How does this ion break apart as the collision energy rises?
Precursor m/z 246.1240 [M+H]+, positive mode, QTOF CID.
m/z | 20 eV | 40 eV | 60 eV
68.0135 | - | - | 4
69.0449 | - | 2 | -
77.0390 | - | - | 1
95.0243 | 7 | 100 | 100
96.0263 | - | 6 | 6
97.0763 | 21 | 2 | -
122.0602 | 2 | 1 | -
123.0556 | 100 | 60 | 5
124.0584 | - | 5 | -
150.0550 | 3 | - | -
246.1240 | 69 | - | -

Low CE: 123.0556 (C6H7N2O+) most intense. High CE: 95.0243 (C4H3N2O+) most intense.
formula	C13H15N3O2
smiles	C(=O)(Nc1ccc(C)c(O)c1)c1cnn(CC)c1
name	1-ethyl-N-(3-hydroxy-4-methylphenyl)-1H-pyrazole-4-carboxamide
